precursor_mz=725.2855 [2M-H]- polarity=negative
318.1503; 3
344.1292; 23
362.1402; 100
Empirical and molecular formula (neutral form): C22H21NO4
What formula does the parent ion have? C44H41N2O8-
Which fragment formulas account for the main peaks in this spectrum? 362.1402 C22H20NO4-; 344.1292 C22H18NO3-; 318.1503 C21H20NO2-
Tentative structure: CC(NC(=O)CC1(C(=O)O)Cc2ccccc2C1)c1cc2ccccc2o1
MS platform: Bruker timsTOF Pro 2
Energy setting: 40 eV
CCS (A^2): 267.0
